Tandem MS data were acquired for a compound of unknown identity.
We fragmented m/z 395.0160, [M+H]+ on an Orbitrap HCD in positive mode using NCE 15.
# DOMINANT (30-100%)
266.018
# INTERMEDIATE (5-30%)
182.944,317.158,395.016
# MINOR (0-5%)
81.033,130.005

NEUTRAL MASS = 394.0084
PRECURSOR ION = C17H17BrClN2O2+
FRAGMENTS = 266.018 C12H13BrNO+, 182.944 C7H4BrO+
FORMULA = C17H16BrClN2O2
RDBE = 10
SMILES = O=C(c1ccc(Br)cc1)N1CCC(Oc2ccc(Cl)cn2)CC1
